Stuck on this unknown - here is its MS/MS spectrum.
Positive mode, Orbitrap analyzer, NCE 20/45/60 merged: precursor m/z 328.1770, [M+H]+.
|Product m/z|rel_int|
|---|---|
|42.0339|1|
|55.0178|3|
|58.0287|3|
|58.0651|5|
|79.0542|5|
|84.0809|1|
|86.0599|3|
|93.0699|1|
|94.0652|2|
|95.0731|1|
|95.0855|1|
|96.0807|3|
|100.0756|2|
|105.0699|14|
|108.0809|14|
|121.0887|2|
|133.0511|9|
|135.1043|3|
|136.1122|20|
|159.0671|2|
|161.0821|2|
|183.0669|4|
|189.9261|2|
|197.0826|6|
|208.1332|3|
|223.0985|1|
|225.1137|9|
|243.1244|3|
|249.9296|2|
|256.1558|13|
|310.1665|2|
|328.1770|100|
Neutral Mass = 327.1695
Precursor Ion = C17H22N5O2+
Fragments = 256.1558 C14H18N5+, 225.1137 C13H13N4+, 197.0826 C11H9N4+, 136.1122 C9H14N+, 133.0511 C6H5N4+, 108.0809 C7H10N+, 105.0699 C8H9+, 79.0542 C6H7+
Formula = C17H21N5O2
Rdbe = 10
Groups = lactam; nitrile; piperidine; morpholine; pyrrolidine
Smiles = CC1OC2(CC3CCC(C2)N3c2nccnc2C#N)CN(C)C1=O
